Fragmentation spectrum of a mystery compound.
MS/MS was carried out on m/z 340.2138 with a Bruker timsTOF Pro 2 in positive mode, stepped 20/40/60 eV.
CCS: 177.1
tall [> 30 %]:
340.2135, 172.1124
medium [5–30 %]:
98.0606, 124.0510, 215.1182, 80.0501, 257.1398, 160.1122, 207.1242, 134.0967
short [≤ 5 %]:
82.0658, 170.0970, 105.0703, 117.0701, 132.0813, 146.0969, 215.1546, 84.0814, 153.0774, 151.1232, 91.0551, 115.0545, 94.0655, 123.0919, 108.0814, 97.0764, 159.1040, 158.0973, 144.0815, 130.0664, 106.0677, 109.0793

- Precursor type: [M+H]+
- Determine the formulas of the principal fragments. 172.1124 C12H14N+, 124.0510 C5H6N3O+, 98.0606 C5H8NO+
- Which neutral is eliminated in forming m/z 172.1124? C7H12N4O
- Which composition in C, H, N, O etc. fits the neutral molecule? C19H25N5O
- Proposed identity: 2-[1-(1-ethyl-1H-1,2,3-triazole-4-carbonyl)piperidin-4-yl]-1,2,3,4-tetrahydroisoquinoline
- Top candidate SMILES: CCn1cc(C(=O)N2CCC(N3CCc4ccccc4C3)CC2)nn1
